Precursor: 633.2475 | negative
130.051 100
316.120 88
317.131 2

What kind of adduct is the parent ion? [2M-H]-. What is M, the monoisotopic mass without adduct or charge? 317.1263. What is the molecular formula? C17H19NO5. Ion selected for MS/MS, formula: C34H37N2O10-. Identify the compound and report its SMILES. Cc1cc2occ(CC(=O)N3CCOC(C(=O)O)C3)c2cc1C. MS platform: Bruker timsTOF Pro 2. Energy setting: 40 eV. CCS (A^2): 238.5.
